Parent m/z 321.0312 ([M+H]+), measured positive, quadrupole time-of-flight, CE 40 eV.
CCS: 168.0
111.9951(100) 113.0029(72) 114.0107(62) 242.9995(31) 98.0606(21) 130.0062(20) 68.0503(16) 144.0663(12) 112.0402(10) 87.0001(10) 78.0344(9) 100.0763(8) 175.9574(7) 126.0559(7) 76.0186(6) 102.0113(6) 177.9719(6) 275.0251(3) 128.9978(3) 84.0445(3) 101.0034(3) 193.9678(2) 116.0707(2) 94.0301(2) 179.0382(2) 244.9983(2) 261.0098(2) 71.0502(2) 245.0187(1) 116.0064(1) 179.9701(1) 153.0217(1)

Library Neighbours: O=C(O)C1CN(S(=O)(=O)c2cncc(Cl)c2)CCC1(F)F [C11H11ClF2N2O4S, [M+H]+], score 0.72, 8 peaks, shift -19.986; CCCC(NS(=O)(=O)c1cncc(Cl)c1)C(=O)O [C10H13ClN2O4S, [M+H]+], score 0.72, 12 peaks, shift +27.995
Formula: C11H13ClN2O5S
Rdbe: 6
Smiles: COC1CC(C(=O)O)N(S(=O)(=O)c2cncc(Cl)c2)C1
